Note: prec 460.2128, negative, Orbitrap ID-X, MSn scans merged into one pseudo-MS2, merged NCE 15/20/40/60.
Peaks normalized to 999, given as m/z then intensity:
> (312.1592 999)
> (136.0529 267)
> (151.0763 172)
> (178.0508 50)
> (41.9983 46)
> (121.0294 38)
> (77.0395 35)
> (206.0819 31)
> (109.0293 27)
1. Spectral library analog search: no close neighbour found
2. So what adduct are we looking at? [M-H]-
3. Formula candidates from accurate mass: C20H41ClFNO3S2 (+0.1 ppm), C28H31NO5 (-0.3 ppm), C29H27N5O (-3.2 ppm), C16H34F3N7OS2 (-3.8 ppm), C21H36FN3O3S2 (+4.0 ppm); 76 CHNOPSFCl formulas within 5 ppm
4. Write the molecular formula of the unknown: C28H31NO5
5. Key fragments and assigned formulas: 312.1592 C19H22NO3-; 206.0819 C11H12NO3-; 151.0763 C9H11O2-; 136.0529 C8H8O2-; 77.0395 C6H5-; 41.9983 CNO-
6. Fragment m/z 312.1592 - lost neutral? C9H8O2
7. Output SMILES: COc1cc(C(=O)N(CCCc2ccccc2)Cc2ccc(CC(=O)O)cc2)cc(OC)c1C
